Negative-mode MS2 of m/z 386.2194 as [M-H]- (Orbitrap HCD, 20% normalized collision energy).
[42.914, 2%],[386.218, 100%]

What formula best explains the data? C20H29N5O3
